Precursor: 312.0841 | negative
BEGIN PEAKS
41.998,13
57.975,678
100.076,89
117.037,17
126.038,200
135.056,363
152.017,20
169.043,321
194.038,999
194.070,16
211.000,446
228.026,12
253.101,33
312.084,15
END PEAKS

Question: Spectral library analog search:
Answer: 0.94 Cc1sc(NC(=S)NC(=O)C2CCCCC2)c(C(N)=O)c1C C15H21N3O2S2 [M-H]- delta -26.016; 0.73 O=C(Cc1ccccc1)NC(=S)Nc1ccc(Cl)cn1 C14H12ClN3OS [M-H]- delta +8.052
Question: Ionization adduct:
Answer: [M-H]-
Question: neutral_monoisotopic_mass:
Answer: 313.0919
Question: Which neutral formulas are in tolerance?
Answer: C18H13F2NO2 (-0.2 ppm), C10H15ClF3N5O (-1.1 ppm), C13H19N3O2S2 (-1.6 ppm), C15H14F3NO3 (-3.8 ppm); 27 CHNOPSFCl formulas within 5 ppm
Question: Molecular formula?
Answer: C13H19N3O2S2
Question: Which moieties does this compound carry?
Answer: amide, thiophene
Question: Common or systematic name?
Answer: 4,5-dimethyl-2-{[(3-methylbutanoyl)carbamothioyl]amino}thiophene-3-carboxamide
Question: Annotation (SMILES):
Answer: Cc1sc(NC(=S)NC(=O)CC(C)C)c(C(N)=O)c1C
Question: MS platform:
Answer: Orbitrap ID-X
Question: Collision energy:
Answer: 30% (normalized)
